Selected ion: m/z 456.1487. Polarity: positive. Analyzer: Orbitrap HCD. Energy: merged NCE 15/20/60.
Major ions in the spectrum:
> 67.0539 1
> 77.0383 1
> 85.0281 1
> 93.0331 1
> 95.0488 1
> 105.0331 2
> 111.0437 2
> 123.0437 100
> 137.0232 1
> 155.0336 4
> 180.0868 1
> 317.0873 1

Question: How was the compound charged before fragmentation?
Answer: [M+NH4]+
Question: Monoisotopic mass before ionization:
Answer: 438.1162
Question: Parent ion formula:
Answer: C20H26NO11+
Question: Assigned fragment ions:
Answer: 155.0336 C7H7O4+, 123.0437 C7H7O2+
Question: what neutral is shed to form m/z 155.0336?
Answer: C13H19NO7
Question: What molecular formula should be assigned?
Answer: C20H22O11
Question: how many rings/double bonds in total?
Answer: 10
Question: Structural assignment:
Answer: O=C(OCc1ccc(OC2OC(CO)C(O)C(O)C2O)c(O)c1)c1ccc(O)c(O)c1
Question: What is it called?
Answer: Oreganol
